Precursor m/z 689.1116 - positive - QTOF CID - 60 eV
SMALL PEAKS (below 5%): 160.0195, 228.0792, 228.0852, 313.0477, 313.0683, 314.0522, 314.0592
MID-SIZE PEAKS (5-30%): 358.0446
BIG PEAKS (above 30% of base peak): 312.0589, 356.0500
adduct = [2M+Na]+
formula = C15H15N3O2S2
smiles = O=c1oc(-c2cccs2)nn1Cc1csc(C2CCCC2)n1
name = 3-[(2-cyclopentyl-1,3-thiazol-4-yl)methyl]-5-(thiophen-2-yl)-2,3-dihydro-1,3,4-oxadiazol-2-one
